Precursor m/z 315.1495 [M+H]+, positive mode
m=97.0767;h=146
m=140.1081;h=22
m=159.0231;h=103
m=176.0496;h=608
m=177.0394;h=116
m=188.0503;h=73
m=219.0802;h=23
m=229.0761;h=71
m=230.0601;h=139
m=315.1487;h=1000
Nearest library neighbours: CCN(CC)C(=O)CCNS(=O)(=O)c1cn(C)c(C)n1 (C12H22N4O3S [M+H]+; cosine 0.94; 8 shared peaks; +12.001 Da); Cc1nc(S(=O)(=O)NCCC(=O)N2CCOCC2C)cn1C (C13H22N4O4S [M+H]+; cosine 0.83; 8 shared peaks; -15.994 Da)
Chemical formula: C13H22N4O3S
Tentative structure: Cc1nc(S(=O)(=O)NCCC(=O)NCC2CCC2)cn1C
Which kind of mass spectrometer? Bruker timsTOF Pro 2
CE: 20 eV
CCS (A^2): 175.8
